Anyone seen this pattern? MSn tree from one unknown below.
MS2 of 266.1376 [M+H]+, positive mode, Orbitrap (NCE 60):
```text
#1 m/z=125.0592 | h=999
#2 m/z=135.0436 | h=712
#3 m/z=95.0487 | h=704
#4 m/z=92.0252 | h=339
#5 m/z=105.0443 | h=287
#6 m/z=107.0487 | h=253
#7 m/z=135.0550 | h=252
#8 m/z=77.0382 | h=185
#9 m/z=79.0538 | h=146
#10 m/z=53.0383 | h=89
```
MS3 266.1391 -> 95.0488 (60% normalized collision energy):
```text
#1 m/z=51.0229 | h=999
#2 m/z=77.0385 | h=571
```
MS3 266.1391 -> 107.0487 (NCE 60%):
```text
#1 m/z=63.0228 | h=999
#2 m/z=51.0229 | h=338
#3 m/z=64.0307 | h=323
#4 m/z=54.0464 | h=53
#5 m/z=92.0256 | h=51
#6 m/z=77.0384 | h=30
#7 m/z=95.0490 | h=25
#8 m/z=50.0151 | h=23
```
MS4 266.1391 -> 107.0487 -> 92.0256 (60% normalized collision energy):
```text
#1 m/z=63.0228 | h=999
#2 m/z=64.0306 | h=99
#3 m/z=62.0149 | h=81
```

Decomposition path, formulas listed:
C14H20NO4+ -(C8H13NO3)-> C6H7O+
C14H20NO4+ -(C7H13NO3)-> C7H7O+ -(CH3)-> C6H4O+
Q: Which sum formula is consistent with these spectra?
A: C14H19NO4
Q: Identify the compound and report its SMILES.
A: C(=O)(NC(CC(C)C)C(=O)O)c1cccc(OC)c1
Q: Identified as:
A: N-(3-methoxybenzoyl)leucine
